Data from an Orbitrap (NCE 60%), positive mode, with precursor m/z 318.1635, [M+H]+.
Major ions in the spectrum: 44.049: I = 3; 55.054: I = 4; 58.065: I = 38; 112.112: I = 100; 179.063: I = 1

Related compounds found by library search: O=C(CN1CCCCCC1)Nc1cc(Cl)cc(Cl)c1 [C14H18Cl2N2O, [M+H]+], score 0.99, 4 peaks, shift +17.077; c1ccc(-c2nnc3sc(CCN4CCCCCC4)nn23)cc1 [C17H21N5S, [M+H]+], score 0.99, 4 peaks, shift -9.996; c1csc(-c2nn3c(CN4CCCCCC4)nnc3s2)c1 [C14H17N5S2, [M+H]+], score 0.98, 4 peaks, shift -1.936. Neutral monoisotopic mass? 317.1562. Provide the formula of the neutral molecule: C17H23N3OS. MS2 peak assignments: 112.112 C7H14N+, 58.065 C3H8N+, 55.054 C4H7+. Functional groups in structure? amide, tertiary amine, benzene ring, thiazole. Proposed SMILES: Cc1cc(C)c2nc(NC(=O)CN3CCCCCC3)sc2c1.
